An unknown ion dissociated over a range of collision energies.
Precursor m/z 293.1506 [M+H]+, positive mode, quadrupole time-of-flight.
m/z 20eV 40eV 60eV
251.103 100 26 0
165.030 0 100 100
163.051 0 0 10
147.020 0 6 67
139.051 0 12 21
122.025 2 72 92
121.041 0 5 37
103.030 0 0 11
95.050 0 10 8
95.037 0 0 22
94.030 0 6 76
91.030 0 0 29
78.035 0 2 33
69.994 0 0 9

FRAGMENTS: 251.103 C12H15N2O4+, 147.020 C7H3N2O2+, 139.051 C6H7N2O2+, 122.025 C6H4NO2+, 121.041 C6H5N2O+, 103.030 C6H3N2+, 95.050 C6H7O+, 95.037 C5H5NO+
FORMULA: C15H20N2O4
SMILES: CC(C)Oc1ccc(C(=O)NC2CCCC2C(=O)O)cn1
